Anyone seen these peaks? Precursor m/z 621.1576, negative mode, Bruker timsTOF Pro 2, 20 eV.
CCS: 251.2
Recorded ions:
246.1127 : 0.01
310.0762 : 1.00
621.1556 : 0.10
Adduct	[2M-H]-
Formula	C14H17NO5S
Smiles	O=C(O)c1cccc(CCNC(=O)C2CCS(=O)(=O)C2)c1
